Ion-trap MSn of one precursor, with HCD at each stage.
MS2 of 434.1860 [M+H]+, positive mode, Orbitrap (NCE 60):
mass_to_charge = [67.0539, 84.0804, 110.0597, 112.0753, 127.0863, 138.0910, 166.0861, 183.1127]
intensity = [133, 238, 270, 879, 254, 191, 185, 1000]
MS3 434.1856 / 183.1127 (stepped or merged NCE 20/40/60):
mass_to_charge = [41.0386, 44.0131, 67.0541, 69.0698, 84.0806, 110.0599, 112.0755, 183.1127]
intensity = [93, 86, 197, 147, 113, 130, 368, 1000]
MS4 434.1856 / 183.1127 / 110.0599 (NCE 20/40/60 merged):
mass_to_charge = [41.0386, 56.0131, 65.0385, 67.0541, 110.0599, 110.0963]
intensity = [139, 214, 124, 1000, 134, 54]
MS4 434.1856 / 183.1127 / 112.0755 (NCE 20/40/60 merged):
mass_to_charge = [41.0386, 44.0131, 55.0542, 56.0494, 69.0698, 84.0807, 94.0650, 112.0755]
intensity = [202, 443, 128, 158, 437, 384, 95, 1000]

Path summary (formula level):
C20H28N5O4S+, minus C11H13N3O2S gives C9H15N2O2+, minus C3H7NO gives C6H8NO+
C20H28N5O4S+, minus C11H13N3O2S gives C9H15N2O2+, minus C3H5NO gives C6H10NO+
- Determine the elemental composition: C20H27N5O4S
- Molecular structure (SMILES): NC(=O)C1CCN(C(=O)CCn2cnc3cc(S(=O)(=O)N4CCCC4)ccc32)CC1
- What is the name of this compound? 1-{3-[5-(PYRROLIDINE-1-SULFONYL)-1H-1,3-BENZODIAZOL-1-YL]PROPANOYL}PIPERIDINE-4-CARBOXAMIDE
